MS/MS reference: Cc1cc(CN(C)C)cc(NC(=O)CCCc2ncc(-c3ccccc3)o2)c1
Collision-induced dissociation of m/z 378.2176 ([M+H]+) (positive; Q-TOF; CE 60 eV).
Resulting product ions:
mz,intensity
77.0390,35
79.0546,10
103.0546,8
105.0341,43
120.0814,15
129.0706,10
130.0675,6
132.0808,8
158.0964,7
160.0758,6
170.0851,8
172.0758,8
173.1075,10
185.1081,100
186.0921,13
198.0912,10
199.0872,10
199.1239,8
227.1185,37
273.1386,10
CCS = 189.0
